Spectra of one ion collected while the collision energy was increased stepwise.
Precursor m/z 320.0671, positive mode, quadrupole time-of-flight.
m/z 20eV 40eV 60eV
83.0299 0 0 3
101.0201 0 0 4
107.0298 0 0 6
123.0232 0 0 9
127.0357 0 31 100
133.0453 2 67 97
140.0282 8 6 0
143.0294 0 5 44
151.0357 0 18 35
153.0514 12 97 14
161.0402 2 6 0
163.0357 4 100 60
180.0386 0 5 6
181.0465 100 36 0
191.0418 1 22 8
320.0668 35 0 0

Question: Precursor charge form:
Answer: [M+H]+
Question: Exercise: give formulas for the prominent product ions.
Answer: 191.0418 C10H5F2N2+; 153.0514 C9H7F2+; 151.0357 C9H5F2+; 133.0453 C9H6F+; 127.0357 C7H5F2+
Question: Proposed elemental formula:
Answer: C15H11F2N3OS
Question: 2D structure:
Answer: Cc1nc(-c2noc(C3CC3c3ccc(F)cc3F)n2)cs1
